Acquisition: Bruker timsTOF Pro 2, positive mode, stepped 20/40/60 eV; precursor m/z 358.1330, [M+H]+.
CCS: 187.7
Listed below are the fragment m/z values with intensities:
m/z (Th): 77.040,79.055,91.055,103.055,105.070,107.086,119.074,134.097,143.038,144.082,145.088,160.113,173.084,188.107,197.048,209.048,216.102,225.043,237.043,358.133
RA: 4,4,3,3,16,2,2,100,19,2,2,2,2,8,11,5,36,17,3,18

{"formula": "C19H20ClN3O2", "smiles": "Cc1cccc(N2CC(C(=O)N(C)c3ccc(Cl)cn3)CC2=O)c1C", "name": "N-(5-chloropyridin-2-yl)-1-(2,3-dimethylphenyl)-N-methyl-5-oxopyrrolidine-3-carboxamide"}
